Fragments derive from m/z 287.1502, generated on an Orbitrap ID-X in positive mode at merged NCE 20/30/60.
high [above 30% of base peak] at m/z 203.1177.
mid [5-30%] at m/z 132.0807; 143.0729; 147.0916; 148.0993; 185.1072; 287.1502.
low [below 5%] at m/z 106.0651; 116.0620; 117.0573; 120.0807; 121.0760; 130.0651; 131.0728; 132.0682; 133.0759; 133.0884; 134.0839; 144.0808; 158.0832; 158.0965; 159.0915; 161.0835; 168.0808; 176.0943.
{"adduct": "[M+H]+", "formula": "C15H18N4O2", "smiles": "Cc1noc(C(C)Nc2ccc3c(c2)CCCC(=O)N3)n1"}
